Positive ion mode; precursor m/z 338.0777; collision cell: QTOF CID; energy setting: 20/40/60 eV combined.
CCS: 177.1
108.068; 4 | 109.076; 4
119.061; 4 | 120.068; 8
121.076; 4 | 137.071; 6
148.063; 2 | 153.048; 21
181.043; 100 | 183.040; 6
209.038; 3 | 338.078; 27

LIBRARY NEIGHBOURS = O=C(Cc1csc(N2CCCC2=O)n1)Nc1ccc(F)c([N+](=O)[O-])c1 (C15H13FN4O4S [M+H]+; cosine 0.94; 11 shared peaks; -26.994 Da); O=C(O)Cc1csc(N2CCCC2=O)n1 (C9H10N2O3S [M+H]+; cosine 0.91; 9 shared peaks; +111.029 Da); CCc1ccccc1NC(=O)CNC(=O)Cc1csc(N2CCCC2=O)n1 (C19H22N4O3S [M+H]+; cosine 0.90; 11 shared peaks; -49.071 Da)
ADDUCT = [M+H]+
CANDIDATE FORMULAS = C16H17FNO2PS (+0.8 ppm), C9H13ClFN7O4 (+0.8 ppm), C18H15N3S2 (-0.9 ppm), C15H13F2N3O2S (+2.3 ppm); 95 CHNOPSFCl formulas within 10 ppm
FORMULA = C15H13F2N3O2S
FRAGMENTS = 209.038 C9H9N2O2S+; 181.043 C8H9N2OS+; 153.048 C7H9N2S+
SMILES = O=C(Cc1csc(N2CCCC2=O)n1)Nc1cc(F)ccc1F
